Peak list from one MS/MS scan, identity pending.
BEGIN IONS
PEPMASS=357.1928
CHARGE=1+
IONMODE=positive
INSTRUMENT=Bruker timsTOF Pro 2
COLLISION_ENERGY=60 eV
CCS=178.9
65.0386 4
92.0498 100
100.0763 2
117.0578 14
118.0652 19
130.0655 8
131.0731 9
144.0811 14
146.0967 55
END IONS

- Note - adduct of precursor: [M+H]+
- what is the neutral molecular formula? C19H24N4O3
- Which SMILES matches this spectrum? Cc1nnc(C2CN(C(=O)C3(c4cccnc4)CCCC3)CC(C)O2)o1
- What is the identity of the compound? (2R,6R)-2-methyl-6-(5-methyl-1,3,4-oxadiazol-2-yl)-4-[1-(pyridin-3-yl)cyclopentanecarbonyl]morpholine
